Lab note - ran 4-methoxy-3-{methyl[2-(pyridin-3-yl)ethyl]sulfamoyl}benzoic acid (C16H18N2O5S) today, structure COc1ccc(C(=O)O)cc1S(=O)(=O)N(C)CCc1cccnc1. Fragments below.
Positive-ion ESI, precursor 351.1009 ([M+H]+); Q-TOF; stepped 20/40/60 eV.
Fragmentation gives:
over 30% at m/z 351.101 [C16H19N2O5S+] 106.066 [C7H8N+].
5 to 30% at m/z 333.090 [C16H17N2O4S+] 258.043 [C10H12NO5S+] 215.001 [C8H7O5S+] 167.034 121.029 [C7H5O2+] 120.081 [C8H10N+] 93.058 [C6H7N+] 79.054 [C6H7+] 78.034 [C5H4N+] 77.039 [C6H5+].
up to 5% at m/z 135.092 [C8H11N2+] 123.044 [C7H7O2+] 95.050 [C6H7O+] 65.039.
